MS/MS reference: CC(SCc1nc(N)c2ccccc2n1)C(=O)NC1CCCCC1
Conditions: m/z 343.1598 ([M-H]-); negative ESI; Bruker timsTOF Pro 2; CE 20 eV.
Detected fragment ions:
117.0468 21
158.0722 999 C9H8N3-
184.0797 161 C9H14NOS-
188.0292 43 C9H6N3S-
189.0365 100
190.0443 22 C9H8N3S-
309.1728 207
343.1582 347 C18H23N4OS-
CCS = 196.0
